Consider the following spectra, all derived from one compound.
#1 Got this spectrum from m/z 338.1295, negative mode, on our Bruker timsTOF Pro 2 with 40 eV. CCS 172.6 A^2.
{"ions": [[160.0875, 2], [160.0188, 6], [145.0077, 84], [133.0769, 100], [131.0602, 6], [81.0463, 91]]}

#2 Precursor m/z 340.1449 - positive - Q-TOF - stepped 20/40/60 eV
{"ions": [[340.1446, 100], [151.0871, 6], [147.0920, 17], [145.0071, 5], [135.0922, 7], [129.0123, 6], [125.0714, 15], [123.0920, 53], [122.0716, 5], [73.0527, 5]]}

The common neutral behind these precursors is 339.1368 from 338.1295 as [M-H]-, 339.1376 from 340.1449 as [M+H]+.
- MolecularFormula: C14H21N5O3S
- Main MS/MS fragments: from the [M-H]- precursor, 160.0188 C4H6N3O2S-, 145.0077 C4H5N2O2S-, 133.0769 C8H9N2-, 131.0602 C8H7N2-, 81.0463 C4H5N2-
- Which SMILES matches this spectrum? c1(C)nc(C2CC(OC)CN2S(=O)(=O)c2cn(C)cn2)[nH]c1C
